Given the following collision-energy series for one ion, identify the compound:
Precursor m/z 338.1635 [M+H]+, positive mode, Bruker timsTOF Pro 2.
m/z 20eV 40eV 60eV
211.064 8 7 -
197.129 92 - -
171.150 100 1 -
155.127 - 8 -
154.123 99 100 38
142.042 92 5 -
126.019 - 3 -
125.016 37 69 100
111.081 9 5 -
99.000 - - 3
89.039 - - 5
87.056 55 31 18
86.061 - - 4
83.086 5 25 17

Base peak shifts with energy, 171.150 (C9H19N2O+) first, then 125.016 (C7H6Cl+) at the top of the ramp.
formula: C17H24ClN3O2
smiles: O=C(CC1CCCC1)NCCNC(=O)NCc1ccccc1Cl
